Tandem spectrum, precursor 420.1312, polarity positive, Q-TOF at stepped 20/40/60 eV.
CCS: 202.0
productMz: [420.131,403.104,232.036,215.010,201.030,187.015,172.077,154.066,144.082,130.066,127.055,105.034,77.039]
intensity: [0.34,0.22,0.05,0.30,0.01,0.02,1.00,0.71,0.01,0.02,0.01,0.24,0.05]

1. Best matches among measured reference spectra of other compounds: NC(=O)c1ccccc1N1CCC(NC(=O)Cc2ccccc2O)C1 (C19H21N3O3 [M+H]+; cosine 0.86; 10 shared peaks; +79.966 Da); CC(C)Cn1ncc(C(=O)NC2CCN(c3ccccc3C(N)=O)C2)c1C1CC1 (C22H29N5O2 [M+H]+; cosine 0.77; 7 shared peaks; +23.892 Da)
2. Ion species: [M+H]+
3. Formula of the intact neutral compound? C19H19F2N5O2S
4. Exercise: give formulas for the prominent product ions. 403.104 C19H17F2N4O2S+; 232.036 C8H8F2N3OS+; 215.010 C8H5F2N2OS+
5. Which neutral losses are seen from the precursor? H3N (ammonia) to 403.104
6. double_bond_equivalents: 12
7. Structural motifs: amide, aniline nitrogen, benzene ring, pyrrolidine, thiophene, pyrazole
8. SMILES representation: Cn1nc(C(F)F)c2cc(C(=O)NC3CCN(c4ccccc4C(N)=O)C3)sc21
9. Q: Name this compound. N-[1-(2-carbamoylphenyl)pyrrolidin-3-yl]-3-(difluoromethyl)-1-methyl-1H-thieno[2,3-c]pyrazole-5-carboxamide
